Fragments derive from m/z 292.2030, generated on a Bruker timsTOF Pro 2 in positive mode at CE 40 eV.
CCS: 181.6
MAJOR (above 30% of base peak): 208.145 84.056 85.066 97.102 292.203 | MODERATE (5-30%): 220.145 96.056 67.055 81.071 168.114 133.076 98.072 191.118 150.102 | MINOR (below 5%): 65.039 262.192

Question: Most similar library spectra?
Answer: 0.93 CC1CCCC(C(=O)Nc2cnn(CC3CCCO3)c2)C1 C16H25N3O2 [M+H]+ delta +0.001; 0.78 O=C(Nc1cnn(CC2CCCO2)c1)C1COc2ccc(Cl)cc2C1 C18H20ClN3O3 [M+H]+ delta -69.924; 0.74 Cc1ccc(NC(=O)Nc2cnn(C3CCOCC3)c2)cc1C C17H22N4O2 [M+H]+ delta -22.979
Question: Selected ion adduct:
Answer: [M+H]+
Question: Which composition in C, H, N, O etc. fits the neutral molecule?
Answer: C16H25N3O2
Question: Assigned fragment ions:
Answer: 220.145 C12H18N3O+; 208.145 C11H18N3O+; 97.102 C7H13+; 85.066 C5H9O+; 84.056 C3H6N3+
Question: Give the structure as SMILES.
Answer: CC1CCC(CC(=O)Nc2cnn(CC3CCCO3)c2)C1
Question: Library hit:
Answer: 2-(3-methylcyclopentyl)-N-{1-[(oxolan-2-yl)methyl]-1H-pyrazol-4-yl}acetamide
